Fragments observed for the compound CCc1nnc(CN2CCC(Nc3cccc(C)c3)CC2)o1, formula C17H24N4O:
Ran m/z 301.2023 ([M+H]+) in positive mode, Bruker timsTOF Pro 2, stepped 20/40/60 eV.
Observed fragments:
96.0814 18
132.0813 6
144.0817 9
145.0891 15
160.1129 100
194.1296 11
203.1552 94
301.2030 8
Ion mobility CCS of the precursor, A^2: 174.3
